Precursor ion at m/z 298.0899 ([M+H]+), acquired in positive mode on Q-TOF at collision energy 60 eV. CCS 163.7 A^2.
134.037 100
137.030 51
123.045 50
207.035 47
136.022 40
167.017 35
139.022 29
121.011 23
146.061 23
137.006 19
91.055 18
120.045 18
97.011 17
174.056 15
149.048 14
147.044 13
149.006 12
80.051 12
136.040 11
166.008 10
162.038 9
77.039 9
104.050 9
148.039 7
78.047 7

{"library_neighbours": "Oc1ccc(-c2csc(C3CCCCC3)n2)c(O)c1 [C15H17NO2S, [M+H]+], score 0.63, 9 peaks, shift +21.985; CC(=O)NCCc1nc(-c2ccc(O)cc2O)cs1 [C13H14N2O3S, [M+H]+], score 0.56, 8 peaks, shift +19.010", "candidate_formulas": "C17H15NO2S (+0.9 ppm), C9H11N7O5 (+1.5 ppm), C11H20ClNO4S (+8.3 ppm), C15H14F3NS (+9.2 ppm), C7H10F3N7O3 (+9.8 ppm); 42 CHNOPSFCl formulas within 10 ppm", "formula": "C17H15NO2S", "fragments": "207.035 C10H9NO2S+, 97.011 C5H5S+, 91.055 C7H7+", "rdbe": "11", "groups": "phenol, benzene ring, thiazole", "smiles": "Oc1ccc(-c2csc(CCc3ccccc3)n2)c(O)c1"}
